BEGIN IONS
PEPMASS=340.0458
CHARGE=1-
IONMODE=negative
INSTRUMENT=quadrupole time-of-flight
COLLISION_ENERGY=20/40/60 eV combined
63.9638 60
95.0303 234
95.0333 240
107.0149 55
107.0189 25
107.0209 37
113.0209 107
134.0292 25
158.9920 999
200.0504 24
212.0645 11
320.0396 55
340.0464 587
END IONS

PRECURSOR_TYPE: [M-H]-. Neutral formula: C15H13F2NO4S. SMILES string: O=S(=O)(NCc1ccc2c(c1)OCCO2)c1ccc(F)cc1F.
